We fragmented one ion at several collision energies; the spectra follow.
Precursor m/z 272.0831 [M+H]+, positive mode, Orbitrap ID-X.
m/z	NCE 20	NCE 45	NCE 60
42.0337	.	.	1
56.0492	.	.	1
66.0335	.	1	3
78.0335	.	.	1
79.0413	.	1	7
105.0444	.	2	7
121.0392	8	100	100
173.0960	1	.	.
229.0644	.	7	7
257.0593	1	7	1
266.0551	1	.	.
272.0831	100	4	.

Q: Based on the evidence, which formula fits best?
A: C14H10FN3O2
Q: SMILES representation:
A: COc1cccc(-c2nc(-c3ccncc3)no2)c1F
